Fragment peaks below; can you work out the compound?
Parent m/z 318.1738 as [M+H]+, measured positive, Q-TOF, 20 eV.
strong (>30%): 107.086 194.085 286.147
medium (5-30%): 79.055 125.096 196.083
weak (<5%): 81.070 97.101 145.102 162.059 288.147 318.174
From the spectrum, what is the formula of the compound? C15H27NO4S. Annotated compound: 3-cyclopentyl-N-(1,1-dioxo-1lambda6-thiolan-3-yl)-N-(2-methoxyethyl)propanamide. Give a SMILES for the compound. COCCN(C(=O)CCC1CCCC1)C1CCS(=O)(=O)C1.
